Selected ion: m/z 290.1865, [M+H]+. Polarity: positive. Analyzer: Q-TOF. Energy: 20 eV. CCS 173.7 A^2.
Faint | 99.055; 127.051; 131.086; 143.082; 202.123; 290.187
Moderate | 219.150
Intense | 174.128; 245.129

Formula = C16H23N3O2
Smiles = CCNC(=O)NC(=O)C(C)N1CCC(c2ccccc2)C1
